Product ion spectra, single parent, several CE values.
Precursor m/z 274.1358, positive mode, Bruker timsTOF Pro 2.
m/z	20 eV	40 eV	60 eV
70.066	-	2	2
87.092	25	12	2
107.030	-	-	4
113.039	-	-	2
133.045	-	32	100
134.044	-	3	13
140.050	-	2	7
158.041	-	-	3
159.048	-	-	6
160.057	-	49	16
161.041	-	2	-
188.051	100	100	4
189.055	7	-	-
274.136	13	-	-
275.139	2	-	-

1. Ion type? [M+H]+
2. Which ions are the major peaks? 188.051 C11H7FNO+, 160.057 C10H7FN+, 87.092 C4H11N2+
3. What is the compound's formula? C15H16FN3O
4. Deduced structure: NC1CCN(C(=O)c2c[nH]cc2-c2ccc(F)cc2)C1
